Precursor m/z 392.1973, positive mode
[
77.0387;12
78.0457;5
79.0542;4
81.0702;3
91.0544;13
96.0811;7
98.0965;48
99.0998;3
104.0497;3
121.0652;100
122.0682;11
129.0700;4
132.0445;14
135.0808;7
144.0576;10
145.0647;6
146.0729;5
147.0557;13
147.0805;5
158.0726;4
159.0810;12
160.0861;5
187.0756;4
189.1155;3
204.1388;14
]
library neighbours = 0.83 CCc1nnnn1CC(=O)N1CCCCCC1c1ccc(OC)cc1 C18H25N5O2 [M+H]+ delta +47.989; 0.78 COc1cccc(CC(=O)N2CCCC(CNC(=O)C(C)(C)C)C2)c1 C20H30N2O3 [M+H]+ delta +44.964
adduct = [M+H]+
candidate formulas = C17H30ClF4NO2 (-0.2 ppm), C23H25N3O3 (+1.1 ppm), C19H29F3NO2P (+3.1 ppm); 80 CHNOPSFCl formulas within 10 ppm
formula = C23H25N3O3
fragments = 204.1388 C13H18NO+, 121.0652 C8H9O+, 98.0965 C6H12N+
diagnostic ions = 91.0544 = benzyl/tropylium, 77.0387 = phenyl
rdbe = 13
smiles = COc1ccc(C2CCCCCN2C(=O)Cn2ncc(=O)c3ccccc32)cc1
name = 1-{2-[2-(4-methoxyphenyl)azepan-1-yl]-2-oxoethyl}-1,4-dihydrocinnolin-4-one
instrument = Bruker timsTOF Pro 2
collision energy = 60 eV
ccs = 194.9
